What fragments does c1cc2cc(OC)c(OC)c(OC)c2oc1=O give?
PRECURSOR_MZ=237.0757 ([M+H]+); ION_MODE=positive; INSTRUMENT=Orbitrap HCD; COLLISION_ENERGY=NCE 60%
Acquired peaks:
+++, over 30%: [91.0540 123.0439 131.0490 [C9H7O+] 133.0282 137.0596 147.0439 [C9H7O2+] 148.0517 [C9H8O2+] 151.0388 165.0545 [C9H9O3+] 175.0389 [C10H7O3+] 176.0468 [C10H8O3+] 193.0494 [C10H9O4+] 207.0286 [C10H7O5+]]
++, 5 to 30%: [146.0361 [C9H6O2+] 163.0388 [C9H7O3+] 179.0338 [C9H7O4+]]
